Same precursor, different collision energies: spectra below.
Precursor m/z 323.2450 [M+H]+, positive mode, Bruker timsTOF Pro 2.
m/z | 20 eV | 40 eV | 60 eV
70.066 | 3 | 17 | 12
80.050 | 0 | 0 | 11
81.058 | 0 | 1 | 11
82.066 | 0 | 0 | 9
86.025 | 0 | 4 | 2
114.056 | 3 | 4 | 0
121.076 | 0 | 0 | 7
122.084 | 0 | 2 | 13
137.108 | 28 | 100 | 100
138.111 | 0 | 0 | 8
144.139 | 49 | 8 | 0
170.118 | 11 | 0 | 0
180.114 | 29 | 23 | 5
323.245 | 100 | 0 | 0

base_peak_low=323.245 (C17H31N4O2+); base_peak_high=137.108 (C8H13N2+)
Fragment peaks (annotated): 180.114 C9H14N3O+, 170.118 C9H16NO2+, 144.139 C8H18NO+, 137.108 C8H13N2+, 122.084 C7H10N2+, 81.058 C5H7N+, 80.050 C5H6N+, 70.066 C4H8N+
Empirical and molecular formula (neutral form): C17H30N4O2
Give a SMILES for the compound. Cc1nn(C)c(C)c1CCNC(=O)N1CCC(OCC(C)C)C1
